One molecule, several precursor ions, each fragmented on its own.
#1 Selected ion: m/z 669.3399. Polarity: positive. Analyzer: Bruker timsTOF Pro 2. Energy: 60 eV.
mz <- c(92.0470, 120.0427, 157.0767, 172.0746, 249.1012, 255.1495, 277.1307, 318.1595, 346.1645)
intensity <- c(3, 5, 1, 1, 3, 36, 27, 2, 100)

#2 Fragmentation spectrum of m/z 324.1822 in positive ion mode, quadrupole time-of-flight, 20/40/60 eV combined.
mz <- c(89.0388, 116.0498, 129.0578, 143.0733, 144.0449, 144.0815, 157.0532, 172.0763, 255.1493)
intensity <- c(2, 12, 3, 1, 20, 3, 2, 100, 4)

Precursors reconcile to 323.1753 from 669.3399 as [2M+Na]+; 323.1749 from 324.1822 as [M+H]+.
{"formula": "C18H21N5O", "fragments": "from the [2M+Na]+ precursor, 346.1645 C18H21N5NaO+; 277.1307 C16H18N2NaO+; 255.1495 C16H19N2O+; 120.0427 C5H7NNaO+; 92.0470 C4H7NNa+", "name": "1-ethyl-3-[(2S)-2-[(1H-1,2,3-triazol-1-yl)methyl]pyrrolidine-1-carbonyl]-1H-indole", "smiles": "n1ccn(CC2CCCN2C(=O)c2cn(CC)c3ccccc23)n1"}
